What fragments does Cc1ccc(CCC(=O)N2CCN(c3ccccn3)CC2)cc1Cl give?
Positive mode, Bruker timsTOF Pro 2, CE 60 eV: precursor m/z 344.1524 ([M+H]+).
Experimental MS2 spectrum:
strong (>30%): 121.0767 [C7H9N2+] 139.0317 [C8H8Cl+]
medium (5-30%): 78.0346 [C5H4N+] 91.0549 [C7H7+] 103.0548 [C8H7+] 115.0550 [C9H7+] 117.0708 [C9H9+] 153.0472 [C9H10Cl+]
